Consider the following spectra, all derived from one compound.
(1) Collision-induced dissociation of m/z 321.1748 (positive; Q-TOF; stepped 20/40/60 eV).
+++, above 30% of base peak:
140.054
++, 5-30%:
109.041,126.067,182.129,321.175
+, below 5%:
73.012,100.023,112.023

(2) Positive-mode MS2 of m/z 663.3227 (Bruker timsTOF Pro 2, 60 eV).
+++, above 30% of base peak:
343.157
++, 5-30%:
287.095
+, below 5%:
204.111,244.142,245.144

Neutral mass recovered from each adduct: 320.1675 from 321.1748 as [M+H]+, 320.1667 from 663.3227 as [2M+Na]+.
FORMULA	C16H24N4OS
FRAGMENTS	from the [M+H]+ precursor, 182.129 C9H16N3O+; 140.054 C7H10NS+; 126.067 C5H8N3O+; 109.041 C5H5N2O+
SMILES	Cc1csc(C(C)(C)NC(=O)c2cc(C)n(C(C)(C)C)n2)n1
